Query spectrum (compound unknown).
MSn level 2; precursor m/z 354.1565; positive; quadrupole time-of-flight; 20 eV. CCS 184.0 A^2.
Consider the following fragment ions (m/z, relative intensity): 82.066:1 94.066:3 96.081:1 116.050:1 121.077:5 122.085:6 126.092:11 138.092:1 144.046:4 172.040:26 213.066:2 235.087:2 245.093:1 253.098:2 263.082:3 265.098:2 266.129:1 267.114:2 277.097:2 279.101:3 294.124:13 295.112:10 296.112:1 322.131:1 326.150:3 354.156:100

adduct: [M+H]+
formula: C18H19N5O3
groups: amide, phenol, methoxy, benzene ring, pyridine, pyrrolidine
name: 4-[(3S,4S)-3-methoxy-4-(1-methyl-1H-1,2,3-triazol-4-yl)pyrrolidine-1-carbonyl]quinolin-2-ol
smiles: COC1CN(C(=O)c2cc(O)nc3ccccc23)CC1c1cn(C)nn1
